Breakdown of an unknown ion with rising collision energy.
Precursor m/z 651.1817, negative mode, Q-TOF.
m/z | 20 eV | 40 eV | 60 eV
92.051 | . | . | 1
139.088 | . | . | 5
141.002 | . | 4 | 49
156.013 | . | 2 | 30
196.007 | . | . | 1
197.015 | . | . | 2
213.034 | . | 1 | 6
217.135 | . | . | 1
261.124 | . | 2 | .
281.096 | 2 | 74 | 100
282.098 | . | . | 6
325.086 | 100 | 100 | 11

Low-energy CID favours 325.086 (C14H17N2O5S-), whereas high-energy CID favours 281.096 (C13H17N2O3S-).
Precursor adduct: [2M-H]-
Peak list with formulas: 325.086 C14H17N2O5S-, 281.096 C13H17N2O3S-, 156.013 C6H6NO2S-, 141.002 C6H5O2S-
Best-fit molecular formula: C14H18N2O5S
Common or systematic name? rac-4-[({[(1R,2R)-2-ethylcyclopropyl]carbamoyl}methyl)sulfamoyl]benzoic acid
Suggested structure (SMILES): CCC1CC1NC(=O)CNS(=O)(=O)c1ccc(C(=O)O)cc1
